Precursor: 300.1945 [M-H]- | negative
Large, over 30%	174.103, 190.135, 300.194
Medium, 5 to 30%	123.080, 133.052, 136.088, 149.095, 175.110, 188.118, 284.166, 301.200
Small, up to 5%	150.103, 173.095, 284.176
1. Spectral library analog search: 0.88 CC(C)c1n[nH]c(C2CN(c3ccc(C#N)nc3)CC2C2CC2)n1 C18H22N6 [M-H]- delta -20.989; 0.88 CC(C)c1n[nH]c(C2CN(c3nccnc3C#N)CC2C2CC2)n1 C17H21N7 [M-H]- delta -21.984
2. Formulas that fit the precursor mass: C15H23N7 (+0.9 ppm), C14H27N3O4 (+5.4 ppm), C9H25F2N7O2 (-6.7 ppm), C15H28FN3S (+9.9 ppm); 9 CHNOPSFCl formulas within 10 ppm
3. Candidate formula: C15H23N7
4. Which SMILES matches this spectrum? CC(C)c1n[nH]c(C2CN(c3ncnn3C)CC2C2CC2)n1
5. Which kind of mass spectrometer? Bruker timsTOF Pro 2
6. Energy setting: 40 eV
7. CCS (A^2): 179.3
